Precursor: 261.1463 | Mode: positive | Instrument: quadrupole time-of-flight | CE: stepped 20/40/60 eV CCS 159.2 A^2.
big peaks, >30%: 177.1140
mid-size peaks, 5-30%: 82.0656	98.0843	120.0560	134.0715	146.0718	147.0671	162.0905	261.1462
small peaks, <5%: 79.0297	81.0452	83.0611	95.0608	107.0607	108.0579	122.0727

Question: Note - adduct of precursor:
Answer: [M+H]+
Question: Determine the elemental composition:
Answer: C12H16N6O
Question: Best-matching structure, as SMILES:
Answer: N1(c2cnccn2)CCN(C)C(c2nc(C)no2)C1
